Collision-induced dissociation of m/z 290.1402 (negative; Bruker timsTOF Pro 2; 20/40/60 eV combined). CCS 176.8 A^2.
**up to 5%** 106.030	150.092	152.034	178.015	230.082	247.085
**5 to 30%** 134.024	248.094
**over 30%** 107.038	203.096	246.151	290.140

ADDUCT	[M-H]-
NEUTRAL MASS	291.1471
PRECURSOR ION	C16H20NO4-
FRAGMENTS	248.094 C13H14NO4-; 247.085 C13H13NO4-; 246.151 C15H20NO2-; 230.082 C13H12NO3-; 203.096 C12H13NO2-; 178.015 C8H4NO4-; 134.024 C7H4NO2-; 107.038 C6H5NO-
NEUTRAL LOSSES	C3H6 (propene) to 248.094; CO2 (carbon dioxide) to 246.151
FORMULA	C16H21NO4
RDBE	7
GROUPS	carboxylic acid; amide; benzene ring
SMILES	CC(C)Oc1ccc(C(=O)O)cc1NC(=O)C(C)C1CC1
